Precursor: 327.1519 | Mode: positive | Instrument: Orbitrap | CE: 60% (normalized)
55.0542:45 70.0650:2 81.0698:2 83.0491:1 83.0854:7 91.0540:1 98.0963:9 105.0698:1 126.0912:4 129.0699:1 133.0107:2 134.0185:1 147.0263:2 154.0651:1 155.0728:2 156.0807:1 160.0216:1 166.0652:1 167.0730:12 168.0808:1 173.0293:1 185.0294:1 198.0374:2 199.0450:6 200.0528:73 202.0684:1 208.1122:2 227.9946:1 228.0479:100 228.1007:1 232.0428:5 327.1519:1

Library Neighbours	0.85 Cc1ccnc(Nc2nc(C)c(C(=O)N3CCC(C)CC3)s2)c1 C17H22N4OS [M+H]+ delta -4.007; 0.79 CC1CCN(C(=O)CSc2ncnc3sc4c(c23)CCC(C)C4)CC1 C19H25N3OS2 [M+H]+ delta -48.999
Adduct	[M+H]+
Formula	C19H22N2OS
Smiles	O=C(c1ccc(-c2csc(C3CC3)n2)cc1)N1CCCCCC1
Name	1-[4-(2-CYCLOPROPYL-1,3-THIAZOL-4-YL)BENZOYL]AZEPANE
